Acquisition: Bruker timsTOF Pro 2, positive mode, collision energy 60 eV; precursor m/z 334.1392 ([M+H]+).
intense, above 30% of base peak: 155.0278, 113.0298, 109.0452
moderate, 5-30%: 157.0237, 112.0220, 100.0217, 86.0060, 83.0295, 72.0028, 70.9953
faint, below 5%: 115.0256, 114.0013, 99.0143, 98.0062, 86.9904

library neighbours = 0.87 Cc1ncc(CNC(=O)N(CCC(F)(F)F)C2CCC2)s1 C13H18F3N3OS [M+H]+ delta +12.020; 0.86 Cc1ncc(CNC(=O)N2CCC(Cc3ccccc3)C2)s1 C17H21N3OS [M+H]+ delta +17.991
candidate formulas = C12H15F4N7 (-1.7 ppm), C17H20FN3OS (+2.4 ppm), C9H24FN5O3S2 (+4.4 ppm), C10H25Cl2N5O3 (-4.6 ppm); 53 CHNOPSFCl formulas within 10 ppm
formula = C17H20FN3OS
diagnostic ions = 109.0452 = fluorobenzyl
smiles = Cc1ncc(CNC(=O)N(Cc2ccccc2F)C2CCC2)s1
